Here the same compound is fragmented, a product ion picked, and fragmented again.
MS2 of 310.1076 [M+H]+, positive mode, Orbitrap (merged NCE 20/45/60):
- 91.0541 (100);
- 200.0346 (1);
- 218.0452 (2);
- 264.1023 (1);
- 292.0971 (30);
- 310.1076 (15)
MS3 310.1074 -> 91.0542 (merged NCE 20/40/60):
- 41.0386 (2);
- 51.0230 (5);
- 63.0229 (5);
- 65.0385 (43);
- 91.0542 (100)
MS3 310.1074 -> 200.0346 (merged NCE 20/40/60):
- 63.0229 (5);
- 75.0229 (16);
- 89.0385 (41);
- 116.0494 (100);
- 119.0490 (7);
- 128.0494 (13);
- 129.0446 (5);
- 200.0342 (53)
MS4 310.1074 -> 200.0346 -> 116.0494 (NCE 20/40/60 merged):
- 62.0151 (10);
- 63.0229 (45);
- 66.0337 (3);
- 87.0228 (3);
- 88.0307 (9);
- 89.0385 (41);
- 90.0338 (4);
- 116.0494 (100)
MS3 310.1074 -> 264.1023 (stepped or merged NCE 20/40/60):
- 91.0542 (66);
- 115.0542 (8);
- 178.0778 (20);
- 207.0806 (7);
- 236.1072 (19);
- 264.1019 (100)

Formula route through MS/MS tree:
C18H16NO4+ -(C11H9NO4)-> C7H7+
C18H16NO4+ -(C7H10O)-> C11H6NO3+
C18H16NO4+ -(CH2O2)-> C17H14NO2+
Suggest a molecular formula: C18H15NO4
Which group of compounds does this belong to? Phenylpropanoids and polyketides / Coumarins and derivatives
Write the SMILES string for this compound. CN(Cc1ccccc1)c1ccc2cc(C(=O)O)c(=O)oc2c1
Common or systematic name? 7ACC2
